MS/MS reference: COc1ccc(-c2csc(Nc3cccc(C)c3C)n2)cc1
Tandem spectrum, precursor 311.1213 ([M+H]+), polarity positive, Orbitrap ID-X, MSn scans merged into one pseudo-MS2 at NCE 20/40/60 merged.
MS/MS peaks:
strong (>30%): 311.121
medium (5-30%): 150.013 235.123 121.011 164.029 149.005 122.018 296.098
